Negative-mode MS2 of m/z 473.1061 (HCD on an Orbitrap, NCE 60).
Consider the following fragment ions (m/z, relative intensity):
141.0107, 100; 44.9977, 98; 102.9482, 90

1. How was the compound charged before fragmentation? [M+HCOO]-
2. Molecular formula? C21H21ClN4O2S
3. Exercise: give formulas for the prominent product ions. 141.0107 C7H6ClO-
4. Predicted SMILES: Cc1cc(OCc2nnc(SCC(=O)N3CCc4ccccc43)n2C)ccc1Cl
